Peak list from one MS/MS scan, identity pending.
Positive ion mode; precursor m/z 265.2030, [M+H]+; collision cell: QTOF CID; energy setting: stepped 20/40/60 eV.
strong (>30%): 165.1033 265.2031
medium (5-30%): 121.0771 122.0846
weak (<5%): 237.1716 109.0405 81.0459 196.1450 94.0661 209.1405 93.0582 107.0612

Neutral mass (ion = [M+H]+): 265.2030 - 1.0073 = 264.1957 Da.
There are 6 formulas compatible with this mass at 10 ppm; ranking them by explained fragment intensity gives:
C14H24N4O +2.7 ppm, 100%
C7H21FN10 +8.5 ppm, 88%
C11H25FN4O2 -1.6 ppm, 4%
C14H24N4O accounts for m/z 109.0405 as C5H5N2O+, something the runner-up C7H21FN10 cannot do.
Most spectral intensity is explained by C14H24N4O; it sits at +2.7 ppm with RDBE 5.
Explained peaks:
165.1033 C9H13N2O+, loss of C5H12N2
122.0846 C7H10N2+, loss of C7H15N2O
121.0771 C7H9N2+, loss of C7H16N2O
Substructure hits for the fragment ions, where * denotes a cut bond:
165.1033 *C(=O)c1cc(C(C)(C)C)nn1C
Answer: 3-tert-butyl-N,1-dimethyl-N-(pyrrolidin-3-yl)-1H-pyrazole-5-carboxamide; C14H24N4O; c1(C(C)(C)C)cc(C(=O)N(C)C2CCNC2)n(C)n1
